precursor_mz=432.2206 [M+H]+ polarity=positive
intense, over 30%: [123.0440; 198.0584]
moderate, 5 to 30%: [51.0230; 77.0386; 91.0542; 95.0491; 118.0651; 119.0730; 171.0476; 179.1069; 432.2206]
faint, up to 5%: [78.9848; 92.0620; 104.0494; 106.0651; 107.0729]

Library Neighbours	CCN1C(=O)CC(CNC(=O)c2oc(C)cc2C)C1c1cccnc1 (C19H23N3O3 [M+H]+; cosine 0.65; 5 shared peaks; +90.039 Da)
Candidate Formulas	C24H33NO4S (+0.7 ppm), C23H31FN3O2P (-1.1 ppm), C15H32F3N7S2 (+4.8 ppm); 48 CHNOPSFCl formulas within 5 ppm
Formula	C24H33NO4S
Fragments	198.0584 C9H12NO2S+; 123.0440 C7H7O2+; 119.0730 C8H9N+
Smiles	CC(C)(C)Oc1cc(CCC(C)(C)N2Cc3ccc(S(C)(=O)=O)cc3C2)ccc1O
Instrument	Orbitrap ID-X, MSn scans merged into one pseudo-MS2
Collision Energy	stepped or merged NCE 15/20/40/60
